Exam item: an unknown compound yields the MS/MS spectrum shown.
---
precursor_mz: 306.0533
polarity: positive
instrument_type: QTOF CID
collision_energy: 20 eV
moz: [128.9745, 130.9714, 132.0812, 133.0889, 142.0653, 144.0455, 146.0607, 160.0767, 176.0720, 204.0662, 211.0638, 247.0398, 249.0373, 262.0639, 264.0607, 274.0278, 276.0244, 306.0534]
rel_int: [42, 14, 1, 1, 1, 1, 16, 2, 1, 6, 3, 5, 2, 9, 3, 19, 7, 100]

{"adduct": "[M+H]+", "neutral_losses": "CH4O (methanol) to 274.0278", "formula": "C15H12ClNO4", "name": "methyl 1-(5-chlorofuran-2-carbonyl)-2,3-dihydro-1H-indole-5-carboxylate", "smiles": "COC(=O)c1ccc2c(c1)CCN2C(=O)c1ccc(Cl)o1"}
